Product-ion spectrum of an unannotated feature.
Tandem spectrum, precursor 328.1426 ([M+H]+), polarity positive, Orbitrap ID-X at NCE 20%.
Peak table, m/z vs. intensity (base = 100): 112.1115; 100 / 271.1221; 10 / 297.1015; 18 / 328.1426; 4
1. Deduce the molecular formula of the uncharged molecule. C13H21N5O3S
2. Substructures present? amide; imide; tertiary amine; urea; thioether; piperidine
3. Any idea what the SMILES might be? CNC(=O)NC(=O)CSc1nnc(CN2CCC(C)CC2)o1
